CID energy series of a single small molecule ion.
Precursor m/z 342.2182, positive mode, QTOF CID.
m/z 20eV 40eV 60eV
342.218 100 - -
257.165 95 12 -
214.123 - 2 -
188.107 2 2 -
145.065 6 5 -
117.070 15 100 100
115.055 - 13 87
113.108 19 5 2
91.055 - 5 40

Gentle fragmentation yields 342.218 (C20H28N3O2+) as the main ion, while stronger fragmentation makes 117.070 (C9H9+) the main ion.
Selected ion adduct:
[M+H]+
So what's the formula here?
C20H27N3O2
Structure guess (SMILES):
CC(C(=O)NC1CC1)N1CCN(C(=O)C2(c3ccccc3)CC2)CC1
